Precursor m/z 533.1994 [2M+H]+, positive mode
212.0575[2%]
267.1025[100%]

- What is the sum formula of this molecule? C10H14N6OS
- Which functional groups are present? thioether
- Annotation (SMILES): CCc1nc(CSc2nnc(N)n2C2CC2)no1
- Name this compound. 4-cyclopropyl-5-{[(5-ethyl-1,2,4-oxadiazol-3-yl)methyl]sulfanyl}-4H-1,2,4-triazol-3-amine
- Instrument: Bruker timsTOF Pro 2
- Which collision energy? 20 eV
- Collision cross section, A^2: 228.1
